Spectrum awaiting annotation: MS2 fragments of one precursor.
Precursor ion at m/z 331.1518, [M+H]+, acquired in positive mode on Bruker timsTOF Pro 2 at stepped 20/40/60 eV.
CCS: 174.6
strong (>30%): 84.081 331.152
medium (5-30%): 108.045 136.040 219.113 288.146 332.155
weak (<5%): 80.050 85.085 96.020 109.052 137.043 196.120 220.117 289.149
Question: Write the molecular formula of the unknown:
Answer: C15H18N6O3
Question: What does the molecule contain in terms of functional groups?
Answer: amide; phenol; pyridine; piperidine
Question: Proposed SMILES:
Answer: c1(O)cncc(CC(=O)N2CCCC(n3cnc(C(N)=O)n3)C2)c1
Question: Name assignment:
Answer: 1-{1-[2-(5-hydroxypyridin-3-yl)acetyl]piperidin-3-yl}-1H-1,2,4-triazole-3-carboxamide
